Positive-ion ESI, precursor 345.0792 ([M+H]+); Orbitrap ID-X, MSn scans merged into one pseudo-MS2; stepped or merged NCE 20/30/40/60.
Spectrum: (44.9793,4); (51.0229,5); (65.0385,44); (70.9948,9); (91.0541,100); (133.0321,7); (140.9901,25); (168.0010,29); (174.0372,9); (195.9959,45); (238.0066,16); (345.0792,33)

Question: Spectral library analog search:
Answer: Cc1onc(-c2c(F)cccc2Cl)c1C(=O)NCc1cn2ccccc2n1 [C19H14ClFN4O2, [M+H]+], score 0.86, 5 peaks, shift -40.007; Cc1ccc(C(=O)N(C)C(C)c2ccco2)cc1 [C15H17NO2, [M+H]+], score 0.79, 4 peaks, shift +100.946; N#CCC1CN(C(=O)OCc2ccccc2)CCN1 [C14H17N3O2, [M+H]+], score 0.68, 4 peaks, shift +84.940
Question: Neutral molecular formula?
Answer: C18H14ClFN2O2
Question: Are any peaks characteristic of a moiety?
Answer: 91.0541 = benzyl/tropylium
Question: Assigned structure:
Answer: Cc1onc(-c2c(F)cccc2Cl)c1C(=O)NCc1ccccc1
